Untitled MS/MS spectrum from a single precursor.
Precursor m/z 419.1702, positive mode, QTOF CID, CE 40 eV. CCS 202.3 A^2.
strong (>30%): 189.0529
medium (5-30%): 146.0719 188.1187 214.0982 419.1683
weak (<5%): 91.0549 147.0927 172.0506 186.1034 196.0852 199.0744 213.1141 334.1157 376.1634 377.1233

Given [M+H]+, one obtains M = 419.1702 - 1.0073 = 418.1629 Da.
formula_candidates=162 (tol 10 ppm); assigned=C21H21F3N4O2; error=+3.0 ppm; rdbe=12
Working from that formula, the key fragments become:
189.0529 C9H8F3O+, loss of C12H14N4O
188.1187 C11H14N3+, loss of C10H8F3NO2
172.0506 C9H6N3O+, loss of C12H16F3NO
Result: 5-(propan-2-yl)-1-(pyridin-2-yl)-N-{[3-(2,2,2-trifluoroethoxy)phenyl]methyl}-1H-pyrazole-4-carboxamide | C21H21F3N4O2 | CC(C)c1c(C(=O)NCc2cccc(OCC(F)(F)F)c2)cnn1-c1ccccn1
